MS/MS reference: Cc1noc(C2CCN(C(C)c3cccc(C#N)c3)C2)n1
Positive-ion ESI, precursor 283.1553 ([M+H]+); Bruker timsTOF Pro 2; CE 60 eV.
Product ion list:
tall, above 30% of base peak:
77.040 [C6H5+] 103.055 [C8H7+]
medium, 5-30%:
102.047 [C8H6+] 104.052 128.050 [C9H6N+] 130.066 [C9H8N+]
short, below 5%:
101.039 [C8H5+] 102.035 [C7H4N+]
